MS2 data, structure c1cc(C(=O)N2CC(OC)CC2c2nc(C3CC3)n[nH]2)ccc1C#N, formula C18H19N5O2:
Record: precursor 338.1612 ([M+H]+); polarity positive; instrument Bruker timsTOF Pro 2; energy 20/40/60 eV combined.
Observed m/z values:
(75.0234 25)
(78.0342 33)
(102.0341 424)
(120.0504 26)
(130.0302 999)
(133.0764 22)
(136.0872 125)
(160.0872 330)
(203.0819 234)
(306.1352 93)
(338.1614 537)
Ion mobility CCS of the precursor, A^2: 188.0
